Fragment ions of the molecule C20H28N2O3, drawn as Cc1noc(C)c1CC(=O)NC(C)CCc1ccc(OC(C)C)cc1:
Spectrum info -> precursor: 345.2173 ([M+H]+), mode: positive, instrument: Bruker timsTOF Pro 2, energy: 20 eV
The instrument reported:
107.0494 0.121 C7H7O+ / 149.0969 0.111 C10H13O+ / 155.0823 0.160 C7H11N2O2+ / 166.1234 0.041 C10H16NO+ / 303.1711 1.000 C17H23N2O3+ / 345.2179 0.299 C20H29N2O3+
Ion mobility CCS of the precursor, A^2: 175.7
